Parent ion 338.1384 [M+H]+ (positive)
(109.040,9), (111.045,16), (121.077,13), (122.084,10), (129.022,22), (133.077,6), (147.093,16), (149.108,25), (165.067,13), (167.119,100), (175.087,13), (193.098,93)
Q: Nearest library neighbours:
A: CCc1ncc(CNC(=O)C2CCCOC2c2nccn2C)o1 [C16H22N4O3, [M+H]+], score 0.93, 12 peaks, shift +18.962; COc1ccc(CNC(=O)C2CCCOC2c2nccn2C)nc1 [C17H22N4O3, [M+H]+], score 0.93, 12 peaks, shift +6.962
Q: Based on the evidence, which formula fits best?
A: C15H20ClN5O2
Q: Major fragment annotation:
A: 193.098 C10H13N2O2+; 167.119 C9H15N2O+; 149.108 C9H13N2+
Q: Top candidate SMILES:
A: Cn1cc(Cl)c(CNC(=O)C2CCCOC2c2nccn2C)n1
Q: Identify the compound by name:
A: (2R,3R)-N-[(4-chloro-1-methyl-1H-pyrazol-3-yl)methyl]-2-(1-methyl-1H-imidazol-2-yl)oxane-3-carboxamide
Q: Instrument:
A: Bruker timsTOF Pro 2
Q: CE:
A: 40 eV
Q: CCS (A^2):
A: 178.7
